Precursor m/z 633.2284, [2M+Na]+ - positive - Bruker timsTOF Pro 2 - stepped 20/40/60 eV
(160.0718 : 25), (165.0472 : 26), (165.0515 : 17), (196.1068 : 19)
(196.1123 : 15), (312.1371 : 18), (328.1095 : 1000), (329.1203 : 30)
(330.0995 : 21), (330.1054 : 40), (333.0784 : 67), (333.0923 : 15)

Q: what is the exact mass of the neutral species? 305.1198
Formula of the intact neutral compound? C15H19N3O2S
Structure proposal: CCc1nc(CNC(=O)NC(CO)c2ccccc2)cs1
